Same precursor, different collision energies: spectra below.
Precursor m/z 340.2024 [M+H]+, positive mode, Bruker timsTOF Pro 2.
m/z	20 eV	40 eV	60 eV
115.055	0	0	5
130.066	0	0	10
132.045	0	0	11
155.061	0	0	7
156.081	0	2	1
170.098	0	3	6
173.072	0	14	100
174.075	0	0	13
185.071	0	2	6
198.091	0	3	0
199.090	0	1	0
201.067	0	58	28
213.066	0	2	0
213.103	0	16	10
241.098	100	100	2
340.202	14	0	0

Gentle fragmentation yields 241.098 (C14H13N2O2+) as the main ion, while stronger fragmentation makes 173.072 (C10H9N2O+) the main ion.
So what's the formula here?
C20H25N3O2
Predicted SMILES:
CN(CC1CCC1)C(=O)CCc1nc2ccccc2c(=O)n1C1CC1
